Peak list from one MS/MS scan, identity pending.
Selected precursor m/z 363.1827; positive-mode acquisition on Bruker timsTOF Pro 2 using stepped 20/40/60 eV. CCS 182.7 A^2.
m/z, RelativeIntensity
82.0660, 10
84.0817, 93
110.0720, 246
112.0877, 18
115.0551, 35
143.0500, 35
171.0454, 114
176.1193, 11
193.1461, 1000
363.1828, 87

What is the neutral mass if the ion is [M+H]+? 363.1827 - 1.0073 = 362.1754 Da.
formula_candidates=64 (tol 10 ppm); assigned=C21H22N4O2; error=+3.2 ppm; rdbe=13
Main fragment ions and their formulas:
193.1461 C10H17N4+, loss of C11H6O2
171.0454 C11H7O2+, loss of C10H16N4
143.0500 C10H7O+, loss of C11H16N4O
115.0551 C9H7+, loss of C12H16N4O2
110.0720 C5H8N3+, loss of C16H15NO2
84.0817 C5H10N+, loss of C16H13N3O2; tetrahydropyridinium (piperidine type)
Substructure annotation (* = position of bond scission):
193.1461 *N1CCC(N(C)c2cccnn2)CC1
171.0454 *C(=O)c1ccc2ccccc2c1O
143.0500 *c1ccc2ccccc2c1O
110.0720 *N(C)c1cccnn1
Identified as CN(c1cccnn1)C1CCN(C(=O)c2ccc3ccccc3c2O)CC1 (molecular formula C21H22N4O2).
